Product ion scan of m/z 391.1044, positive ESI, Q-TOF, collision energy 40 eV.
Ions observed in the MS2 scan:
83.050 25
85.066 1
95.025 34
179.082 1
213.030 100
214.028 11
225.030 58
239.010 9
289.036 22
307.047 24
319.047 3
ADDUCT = [M+H]+
FORMULA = C18H16F2N4O2S
SMILES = O=C(Nc1nc(-c2c(F)cccc2F)cs1)c1ccn(C2CCOCC2)n1
NAME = N-[4-(2,6-difluorophenyl)-1,3-thiazol-2-yl]-1-(oxan-4-yl)-1H-pyrazole-3-carboxamide
